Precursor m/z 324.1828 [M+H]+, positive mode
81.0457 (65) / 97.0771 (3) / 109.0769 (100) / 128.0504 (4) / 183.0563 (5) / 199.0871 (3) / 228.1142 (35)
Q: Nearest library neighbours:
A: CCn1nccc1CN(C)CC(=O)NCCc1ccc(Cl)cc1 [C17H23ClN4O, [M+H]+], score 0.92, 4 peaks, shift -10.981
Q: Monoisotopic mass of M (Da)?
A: 323.1746
Q: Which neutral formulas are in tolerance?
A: C15H22FN5O2 (-0.7 ppm), C18H21N5O (+2.8 ppm), C10H25N7O3S (+4.8 ppm), C16H31Cl2NO (-8.5 ppm); 21 CHNOPSFCl formulas within 10 ppm
Q: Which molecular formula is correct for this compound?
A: C18H21N5O
Q: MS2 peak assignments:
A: 228.1142 C13H14N3O+, 199.0871 C12H11N2O+, 183.0563 C11H7N2O+, 128.0504 C9H6N+, 109.0769 C6H9N2+, 97.0771 C5H9N2+, 81.0457 C4H5N2+
Q: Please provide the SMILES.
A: CCNC(=O)c1cc(NCc2ccnn2CC)nc2ccccc12
Q: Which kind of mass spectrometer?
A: Bruker timsTOF Pro 2
Q: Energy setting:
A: 40 eV
Q: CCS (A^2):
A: 180.9
